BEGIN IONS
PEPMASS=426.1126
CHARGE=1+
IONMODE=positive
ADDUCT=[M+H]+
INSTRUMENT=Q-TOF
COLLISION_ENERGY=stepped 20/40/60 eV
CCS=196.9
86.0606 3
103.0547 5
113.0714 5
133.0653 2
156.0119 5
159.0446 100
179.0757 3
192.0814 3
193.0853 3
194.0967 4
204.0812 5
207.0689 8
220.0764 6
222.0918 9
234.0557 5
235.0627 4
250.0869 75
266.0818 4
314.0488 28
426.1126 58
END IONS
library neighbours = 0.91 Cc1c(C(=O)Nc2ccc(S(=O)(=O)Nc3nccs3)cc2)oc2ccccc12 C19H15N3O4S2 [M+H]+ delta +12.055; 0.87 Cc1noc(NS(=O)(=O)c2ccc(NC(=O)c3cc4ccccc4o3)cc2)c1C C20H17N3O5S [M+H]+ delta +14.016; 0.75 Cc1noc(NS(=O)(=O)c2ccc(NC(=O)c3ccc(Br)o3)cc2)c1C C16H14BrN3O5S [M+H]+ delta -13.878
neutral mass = 425.1045
formula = C21H19N3O5S
fragments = 314.0488 C16H12NO4S+, 250.0869 C16H12NO2+, 222.0918 C15H12NO+, 220.0764 C15H10NO+, 159.0446 C10H7O2+
smiles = c1(C)noc(NS(=O)(=O)c2ccc(NC(=O)c3oc4ccccc4c3C)cc2)c1C
name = N-{4-[(3,4-dimethyl-1,2-oxazol-5-yl)sulfamoyl]phenyl}-3-methyl-1-benzofuran-2-carboxamide
